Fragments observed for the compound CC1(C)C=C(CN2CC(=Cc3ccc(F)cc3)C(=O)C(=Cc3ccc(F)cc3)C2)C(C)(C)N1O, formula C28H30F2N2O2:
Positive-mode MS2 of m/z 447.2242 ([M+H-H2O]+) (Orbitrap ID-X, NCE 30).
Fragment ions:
105.0695 | 3% C8H9+ / 136.1118 | 14% C9H14N+ / 138.1273 | 100% C9H16N+ / 147.0601 | 3% C10H8F+ / 161.0394 | 5% C10H6FO+ / 190.0662 | 6% C11H9FNO+ / 324.1198 | 13% C20H16F2NO+
